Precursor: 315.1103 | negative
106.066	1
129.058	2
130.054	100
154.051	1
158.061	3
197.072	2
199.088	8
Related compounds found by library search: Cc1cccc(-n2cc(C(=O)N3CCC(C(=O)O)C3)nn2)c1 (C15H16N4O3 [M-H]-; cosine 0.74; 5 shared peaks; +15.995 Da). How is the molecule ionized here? [M-H]-. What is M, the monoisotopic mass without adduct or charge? 316.1172. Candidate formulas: C15H16N4O4 (+1.3 ppm), C15H19ClF2N2O (+6.9 ppm), C15H17ClN6 (-8.7 ppm), C11H12N10O2 (+9.8 ppm); 50 CHNOPSFCl formulas within 10 ppm. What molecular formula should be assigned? C15H16N4O4. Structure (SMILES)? Cc1cccc(-n2cc(C(=O)N3CCOC(C(=O)O)C3)nn2)c1. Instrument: Bruker timsTOF Pro 2. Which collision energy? 40 eV. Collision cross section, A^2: 174.9.
